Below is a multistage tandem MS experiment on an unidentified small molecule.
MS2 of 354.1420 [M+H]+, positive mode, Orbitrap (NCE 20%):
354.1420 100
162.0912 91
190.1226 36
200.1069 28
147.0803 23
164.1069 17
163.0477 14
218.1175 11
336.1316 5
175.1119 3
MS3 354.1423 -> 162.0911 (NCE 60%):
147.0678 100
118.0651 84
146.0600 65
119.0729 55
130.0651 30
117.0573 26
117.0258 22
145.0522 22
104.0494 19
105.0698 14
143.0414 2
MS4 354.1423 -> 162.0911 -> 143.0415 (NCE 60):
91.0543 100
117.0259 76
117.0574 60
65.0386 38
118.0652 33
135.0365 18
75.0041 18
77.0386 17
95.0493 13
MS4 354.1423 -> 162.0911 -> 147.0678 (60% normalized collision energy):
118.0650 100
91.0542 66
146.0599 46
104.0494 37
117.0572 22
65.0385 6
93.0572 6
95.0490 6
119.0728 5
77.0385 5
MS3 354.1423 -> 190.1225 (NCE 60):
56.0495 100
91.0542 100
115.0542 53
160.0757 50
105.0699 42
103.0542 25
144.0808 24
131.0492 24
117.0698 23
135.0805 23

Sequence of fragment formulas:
C17H19F3N3O2+ -(C7H7F3N2O)-> C10H12NO+ -(CH3)-> C9H9NO+
C17H19F3N3O2+ -(C5H3F3N2O)-> C12H16NO+
{"formula": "C17H18F3N3O2", "smiles": "COc1cccc2c1CN(C(=O)C(C)n1ccc(C(F)(F)F)n1)CC2"}
